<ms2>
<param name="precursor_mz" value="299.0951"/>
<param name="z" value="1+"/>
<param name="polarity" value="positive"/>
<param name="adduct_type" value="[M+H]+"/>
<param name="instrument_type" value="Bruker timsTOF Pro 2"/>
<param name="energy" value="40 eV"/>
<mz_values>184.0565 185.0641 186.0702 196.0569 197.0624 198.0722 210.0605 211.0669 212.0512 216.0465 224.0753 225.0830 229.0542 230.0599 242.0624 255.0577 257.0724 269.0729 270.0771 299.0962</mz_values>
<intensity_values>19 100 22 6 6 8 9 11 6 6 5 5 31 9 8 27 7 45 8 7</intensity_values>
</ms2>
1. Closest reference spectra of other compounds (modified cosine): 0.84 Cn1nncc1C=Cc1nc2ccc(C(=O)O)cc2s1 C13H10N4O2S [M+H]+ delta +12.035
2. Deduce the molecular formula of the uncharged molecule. C15H11FN4O2
3. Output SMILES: Cn1nncc1C=Cc1cc(C(=O)O)c2ccc(F)cc2n1
